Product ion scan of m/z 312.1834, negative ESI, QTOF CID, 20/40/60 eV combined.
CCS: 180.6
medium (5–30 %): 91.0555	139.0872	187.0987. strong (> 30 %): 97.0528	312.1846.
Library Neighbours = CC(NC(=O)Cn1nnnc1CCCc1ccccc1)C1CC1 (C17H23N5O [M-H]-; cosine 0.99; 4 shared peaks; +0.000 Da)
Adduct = [M-H]-
Neutral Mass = 313.1903
Formula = C17H23N5O
Fragments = 187.0987 C10H11N4-; 97.0528 C3H5N4-; 91.0555 C7H7-
Smiles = C(NC(=O)Cn1nnnc1CCCc1ccccc1)C1CCC1
